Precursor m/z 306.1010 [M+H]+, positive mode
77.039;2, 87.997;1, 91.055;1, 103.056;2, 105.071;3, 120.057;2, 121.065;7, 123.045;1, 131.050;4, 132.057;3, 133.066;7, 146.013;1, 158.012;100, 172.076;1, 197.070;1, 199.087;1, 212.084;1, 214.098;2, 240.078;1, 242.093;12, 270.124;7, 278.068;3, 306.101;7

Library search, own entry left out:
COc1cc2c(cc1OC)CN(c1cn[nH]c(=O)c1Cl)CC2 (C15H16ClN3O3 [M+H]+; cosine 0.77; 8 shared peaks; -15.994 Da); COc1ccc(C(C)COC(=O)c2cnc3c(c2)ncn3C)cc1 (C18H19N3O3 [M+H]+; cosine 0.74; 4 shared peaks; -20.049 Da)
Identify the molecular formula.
C15H16ClN3O2
Give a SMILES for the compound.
CCOc1ccc2c(c1)CN(c1cn[nH]c(=O)c1Cl)CC2
Known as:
4-chloro-5-(7-ethoxy-1,2,3,4-tetrahydroisoquinolin-2-yl)-2,3-dihydropyridazin-3-one
Instrument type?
Bruker timsTOF Pro 2
Energy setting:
40 eV
Collision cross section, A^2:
172.3
